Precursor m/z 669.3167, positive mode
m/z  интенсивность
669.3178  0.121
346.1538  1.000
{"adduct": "[2M+Na]+", "formula": "C19H21N3O2", "precursor_ion": "C38H42N6NaO4+", "rdbe": "11", "instrument": "Bruker timsTOF Pro 2", "collision_energy": "20 eV", "ccs": "278.0"}
